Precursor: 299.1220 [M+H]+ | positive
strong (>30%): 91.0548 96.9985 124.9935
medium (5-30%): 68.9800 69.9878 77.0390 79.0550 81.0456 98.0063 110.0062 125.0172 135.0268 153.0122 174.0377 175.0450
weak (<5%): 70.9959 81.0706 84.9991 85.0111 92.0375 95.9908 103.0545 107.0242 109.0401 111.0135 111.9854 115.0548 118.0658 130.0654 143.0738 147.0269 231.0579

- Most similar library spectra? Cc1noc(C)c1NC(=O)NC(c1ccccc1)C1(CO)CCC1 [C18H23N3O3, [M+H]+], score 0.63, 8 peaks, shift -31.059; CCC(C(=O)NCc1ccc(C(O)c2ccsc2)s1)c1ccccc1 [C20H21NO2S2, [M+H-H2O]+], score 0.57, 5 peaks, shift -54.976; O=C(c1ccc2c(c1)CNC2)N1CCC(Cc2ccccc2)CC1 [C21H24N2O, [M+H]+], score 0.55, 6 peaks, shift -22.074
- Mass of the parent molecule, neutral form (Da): 298.1140
- Best-fit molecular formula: C17H18N2OS
- Proposed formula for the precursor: C17H19N2OS+
- SMILES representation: O=C(c1cnc(Cc2ccccc2)s1)N1CC(C2CC2)C1
- Instrument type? Bruker timsTOF Pro 2
- CE: 60 eV
- Collision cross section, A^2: 177.4
